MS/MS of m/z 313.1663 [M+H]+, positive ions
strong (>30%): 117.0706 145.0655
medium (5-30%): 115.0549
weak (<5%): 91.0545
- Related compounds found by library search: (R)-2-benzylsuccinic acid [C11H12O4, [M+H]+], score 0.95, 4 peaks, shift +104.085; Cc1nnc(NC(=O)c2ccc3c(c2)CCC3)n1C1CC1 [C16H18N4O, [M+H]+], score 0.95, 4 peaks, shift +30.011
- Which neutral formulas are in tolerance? C17H20N4O2 (+1.3 ppm), C11H26Cl2N6 (-1.8 ppm), C15H19F3N4 (+9.1 ppm); 32 CHNOPSFCl formulas within 10 ppm
- What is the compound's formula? C17H20N4O2
- What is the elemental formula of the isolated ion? C17H21N4O2+
- Give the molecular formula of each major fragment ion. 145.0655 C10H9O+, 117.0706 C9H9+, 115.0549 C9H7+, 91.0545 C7H7+
- Suggested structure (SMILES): Cn1cnnc1C1CN(C(=O)c2cccc3c2CCC3)CCO1
- Instrument: Bruker timsTOF Pro 2
- CE: 40 eV
- Collision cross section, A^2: 171.7
